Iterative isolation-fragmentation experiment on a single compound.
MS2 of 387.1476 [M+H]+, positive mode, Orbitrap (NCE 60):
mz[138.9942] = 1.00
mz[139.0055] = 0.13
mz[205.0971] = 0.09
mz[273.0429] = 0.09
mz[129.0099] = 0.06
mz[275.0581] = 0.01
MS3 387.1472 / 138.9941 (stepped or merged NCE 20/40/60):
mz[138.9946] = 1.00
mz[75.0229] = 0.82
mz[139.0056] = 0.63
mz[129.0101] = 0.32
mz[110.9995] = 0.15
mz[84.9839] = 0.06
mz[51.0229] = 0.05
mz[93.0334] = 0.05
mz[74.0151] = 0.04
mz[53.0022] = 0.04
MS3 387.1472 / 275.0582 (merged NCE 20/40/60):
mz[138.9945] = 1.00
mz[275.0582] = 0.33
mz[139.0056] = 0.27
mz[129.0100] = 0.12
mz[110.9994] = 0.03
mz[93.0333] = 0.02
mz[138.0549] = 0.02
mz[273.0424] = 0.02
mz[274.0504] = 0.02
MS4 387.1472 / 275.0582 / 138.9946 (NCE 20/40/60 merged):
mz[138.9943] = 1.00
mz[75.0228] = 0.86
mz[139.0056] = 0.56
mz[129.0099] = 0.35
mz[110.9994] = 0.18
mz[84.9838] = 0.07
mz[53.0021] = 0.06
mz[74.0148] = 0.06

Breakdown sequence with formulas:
C21H24ClN2O3+, minus C14H20N2O2 gives C7H4ClO+
C21H24ClN2O3+, minus C7H12O gives C14H12ClN2O2+, minus C7H8N2O gives C7H4ClO+
1. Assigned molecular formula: C21H23ClN2O3
2. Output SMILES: CCCN1C(=O)C(C)(C)COc2ccc(NC(=O)c3ccc(Cl)cc3)cc21
